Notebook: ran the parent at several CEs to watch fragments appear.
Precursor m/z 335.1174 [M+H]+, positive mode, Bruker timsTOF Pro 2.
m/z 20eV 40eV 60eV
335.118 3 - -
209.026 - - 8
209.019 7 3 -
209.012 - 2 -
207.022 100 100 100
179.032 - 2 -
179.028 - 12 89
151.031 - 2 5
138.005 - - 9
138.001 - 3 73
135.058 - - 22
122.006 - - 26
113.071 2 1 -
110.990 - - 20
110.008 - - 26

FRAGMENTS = 207.022 C9H7N2O2S+, 179.028 C8H7N2OS+
FORMULA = C15H18N4O3S
SMILES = CC(=O)N1CCN(C(=O)c2sc3ncn(C)c(=O)c3c2C)CC1
